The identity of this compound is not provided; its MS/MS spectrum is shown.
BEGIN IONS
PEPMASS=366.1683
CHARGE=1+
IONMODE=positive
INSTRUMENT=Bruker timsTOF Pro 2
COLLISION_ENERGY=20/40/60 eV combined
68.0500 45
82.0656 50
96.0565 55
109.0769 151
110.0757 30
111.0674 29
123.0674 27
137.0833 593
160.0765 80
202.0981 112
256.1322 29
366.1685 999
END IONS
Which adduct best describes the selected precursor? [M+H]+. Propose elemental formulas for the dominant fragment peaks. 202.0981 C11H12N3O+, 160.0765 C10H10NO+, 137.0833 C6H9N4+. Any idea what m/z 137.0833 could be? C6H9N4+. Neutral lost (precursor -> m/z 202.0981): C7H8N4O. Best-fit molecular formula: C18H19N7O2. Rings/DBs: 13. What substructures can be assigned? lactam, tertiary amine, benzene ring. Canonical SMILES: CN1Cc2nncn2CC1c1nc(-c2cccc(N3CCCC3=O)c2)no1.
